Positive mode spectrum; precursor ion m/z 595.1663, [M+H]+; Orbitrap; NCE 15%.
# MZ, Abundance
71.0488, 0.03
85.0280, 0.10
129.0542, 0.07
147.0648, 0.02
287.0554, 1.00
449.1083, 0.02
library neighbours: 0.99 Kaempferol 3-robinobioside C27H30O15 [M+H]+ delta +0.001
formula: C27H30O15
precursor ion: C27H31O15+
smiles: CC1OC(OC2C(Oc3c(-c4ccc(O)cc4)oc4cc(O)cc(O)c4c3=O)OC(CO)C(O)C2O)C(O)C(O)C1O
name: kaempferol 3-neohesperidoside
